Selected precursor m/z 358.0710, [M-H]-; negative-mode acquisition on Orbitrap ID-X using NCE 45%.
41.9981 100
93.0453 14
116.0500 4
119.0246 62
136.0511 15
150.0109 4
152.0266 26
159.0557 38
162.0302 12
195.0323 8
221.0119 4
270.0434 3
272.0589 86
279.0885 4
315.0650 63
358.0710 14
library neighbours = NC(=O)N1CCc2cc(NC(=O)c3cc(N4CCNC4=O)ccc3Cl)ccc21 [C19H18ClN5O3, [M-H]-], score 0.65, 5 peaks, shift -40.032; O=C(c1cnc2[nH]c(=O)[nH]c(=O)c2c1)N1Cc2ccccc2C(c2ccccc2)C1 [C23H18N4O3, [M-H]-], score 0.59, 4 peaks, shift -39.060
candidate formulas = C16H14ClN5O3 (-0.7 ppm), C10H15ClN9O2P (+2.2 ppm), C11H17ClF3N5OS (-3.3 ppm), C17H9N7O3 (+4.4 ppm); 56 CHNOPSFCl formulas within 5 ppm
formula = C16H14ClN5O3
precursor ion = C16H13ClN5O3-
rdbe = 12
smiles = NC(=O)c1ccc(NC(=O)c2ccc(Cl)c(N3CCNC3=O)c2)cn1
